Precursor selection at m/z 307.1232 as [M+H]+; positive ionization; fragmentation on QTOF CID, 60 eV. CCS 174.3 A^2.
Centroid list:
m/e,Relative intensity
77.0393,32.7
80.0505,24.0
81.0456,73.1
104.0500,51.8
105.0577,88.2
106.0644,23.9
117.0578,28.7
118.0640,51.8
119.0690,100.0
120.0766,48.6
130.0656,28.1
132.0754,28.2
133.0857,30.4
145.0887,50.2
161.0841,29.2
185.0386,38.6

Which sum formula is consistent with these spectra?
C14H18N4O2S
2D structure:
c1(C2CCCN(c3ccc(S(N)(=O)=O)cc3)C2)ccn[nH]1
